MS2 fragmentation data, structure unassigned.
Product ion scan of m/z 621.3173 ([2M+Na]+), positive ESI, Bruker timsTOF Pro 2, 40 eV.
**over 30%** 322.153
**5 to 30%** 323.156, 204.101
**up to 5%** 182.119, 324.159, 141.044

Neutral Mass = 299.1634
Fragments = 322.153 C17H21N3NaO2+
Formula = C17H21N3O2
Rdbe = 9
Name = 1-(3,3-dimethylpyrrolidin-1-yl)-3-(3-phenyl-1,2,4-oxadiazol-5-yl)propan-1-one
Smiles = CC1(C)CCN(C(=O)CCc2nc(-c3ccccc3)no2)C1
